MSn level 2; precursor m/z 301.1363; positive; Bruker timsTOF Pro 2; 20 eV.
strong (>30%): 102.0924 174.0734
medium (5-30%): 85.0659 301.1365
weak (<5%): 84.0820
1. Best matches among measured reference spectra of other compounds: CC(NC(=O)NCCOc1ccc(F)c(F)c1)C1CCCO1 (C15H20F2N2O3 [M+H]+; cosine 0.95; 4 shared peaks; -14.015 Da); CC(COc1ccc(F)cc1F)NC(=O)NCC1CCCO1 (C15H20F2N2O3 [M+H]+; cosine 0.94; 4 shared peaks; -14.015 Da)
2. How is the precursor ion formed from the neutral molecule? [M+H]+
3. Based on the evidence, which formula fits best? C14H18F2N2O3
4. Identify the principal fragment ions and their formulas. 174.0734 C8H10F2NO+; 102.0924 C5H12NO+; 85.0659 C5H9O+
5. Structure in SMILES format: O=C(NCCOc1ccc(F)cc1F)NCC1CCCO1
